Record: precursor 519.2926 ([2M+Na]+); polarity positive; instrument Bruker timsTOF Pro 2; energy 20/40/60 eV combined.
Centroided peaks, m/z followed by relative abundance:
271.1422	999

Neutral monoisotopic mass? 248.1525
What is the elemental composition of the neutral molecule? C14H20N2O2
Determine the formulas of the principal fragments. 271.1422 C14H20N2NaO2+
